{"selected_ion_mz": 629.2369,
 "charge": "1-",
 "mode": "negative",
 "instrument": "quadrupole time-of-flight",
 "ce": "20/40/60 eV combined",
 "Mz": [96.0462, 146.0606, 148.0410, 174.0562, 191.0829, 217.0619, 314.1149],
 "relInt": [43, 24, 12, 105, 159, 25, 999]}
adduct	[2M-H]-
formula	C16H17N3O4
fragments	314.1149 C16H16N3O4-, 191.0829 C10H11N2O2-, 174.0562 C10H8NO2-, 96.0462 C5H6NO-
smiles	c1(C(C)NC(=O)NCc2ccco2)ccc2c(c1)NC(=O)CO2
name	3-[(furan-2-yl)methyl]-1-[1-(3-oxo-3,4-dihydro-2H-1,4-benzoxazin-6-yl)ethyl]urea
